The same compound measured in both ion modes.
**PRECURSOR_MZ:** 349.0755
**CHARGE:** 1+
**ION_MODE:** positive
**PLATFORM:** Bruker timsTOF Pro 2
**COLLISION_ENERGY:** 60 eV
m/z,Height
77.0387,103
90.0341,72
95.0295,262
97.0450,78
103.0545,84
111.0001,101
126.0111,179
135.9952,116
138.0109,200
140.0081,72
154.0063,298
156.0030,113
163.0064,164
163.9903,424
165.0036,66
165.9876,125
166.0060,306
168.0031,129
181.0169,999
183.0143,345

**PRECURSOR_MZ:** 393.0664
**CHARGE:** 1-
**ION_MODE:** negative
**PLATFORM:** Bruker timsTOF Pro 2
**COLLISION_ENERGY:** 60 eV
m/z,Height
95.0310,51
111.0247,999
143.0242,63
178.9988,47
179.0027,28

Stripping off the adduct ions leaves 348.0682 from 349.0755 as [M+H]+, 348.0682 from 393.0664 as [M+HCOO]-.
formula: C17H14ClFN2O3
fragments: from the [M+H]+ precursor, 163.9903 C8H3ClNO+; 103.0545 C8H7+; 97.0450 C6H6F+; 95.0295 C6H4F+; 77.0387 C6H5+
smiles: O=c1c2ccc(Cl)cc2ncn1CC(O)COc1ccc(F)cc1
name: 7-chloro-3-[3-(4-fluorophenoxy)-2-hydroxypropyl]-3,4-dihydroquinazolin-4-one
